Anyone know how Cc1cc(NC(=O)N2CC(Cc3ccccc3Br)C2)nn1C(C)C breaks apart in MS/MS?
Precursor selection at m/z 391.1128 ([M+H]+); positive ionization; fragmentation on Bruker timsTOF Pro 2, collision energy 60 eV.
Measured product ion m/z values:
| m/z | Relative |
| :-: | :-: |
| 168.965 | 233 |
| 166.098 | 34 |
| 130.078 | 85 |
| 129.071 | 102 |
| 124.051 | 999 |
| 115.055 | 61 |
| 96.057 | 81 |
Collision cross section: 191.4
